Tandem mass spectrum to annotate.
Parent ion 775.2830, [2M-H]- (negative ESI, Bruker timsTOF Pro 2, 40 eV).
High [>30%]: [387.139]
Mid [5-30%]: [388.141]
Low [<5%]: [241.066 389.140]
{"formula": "C20H24N2O4S", "name": "N-(5-hydroxy-1,2,3,4-tetrahydronaphthalen-1-yl)-3-[(propan-2-yl)sulfamoyl]benzamide", "smiles": "CC(C)NS(=O)(=O)c1cccc(C(=O)NC2CCCc3c(O)cccc32)c1"}
